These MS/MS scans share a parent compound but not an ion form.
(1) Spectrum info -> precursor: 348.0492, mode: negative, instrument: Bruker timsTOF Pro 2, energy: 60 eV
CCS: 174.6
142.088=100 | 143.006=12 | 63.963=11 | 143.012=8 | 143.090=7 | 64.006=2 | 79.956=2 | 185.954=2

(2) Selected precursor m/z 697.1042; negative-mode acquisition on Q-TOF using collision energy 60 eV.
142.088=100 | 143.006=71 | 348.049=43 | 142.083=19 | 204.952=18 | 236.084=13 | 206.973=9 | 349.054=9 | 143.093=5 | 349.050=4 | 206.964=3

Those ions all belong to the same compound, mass 349.0565 from 348.0492 as [M-H]-; 349.0557 from 697.1042 as [2M-H]-.
Predicted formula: C14H17ClFNO4S. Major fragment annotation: from the [2M-H]- precursor, 142.088 C7H12NO2-. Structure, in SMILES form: CC1CN(S(=O)(=O)Cc2c(F)cccc2Cl)CCC1C(=O)O. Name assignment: 1-[(2-chloro-6-fluorophenyl)methanesulfonyl]-3-methylpiperidine-4-carboxylic acid.
